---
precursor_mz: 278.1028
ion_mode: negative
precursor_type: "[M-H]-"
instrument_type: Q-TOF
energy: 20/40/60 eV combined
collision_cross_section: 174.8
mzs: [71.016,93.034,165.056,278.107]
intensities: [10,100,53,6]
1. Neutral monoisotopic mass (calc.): 279.1107
2. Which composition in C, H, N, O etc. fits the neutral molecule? C14H17NO5
3. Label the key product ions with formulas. 93.034 C6H5O-
4. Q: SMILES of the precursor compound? CC(Oc1ccccc1)C(=O)N1CCOCC1C(=O)O
5. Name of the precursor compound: 4-(2-phenoxypropanoyl)morpholine-3-carboxylic acid
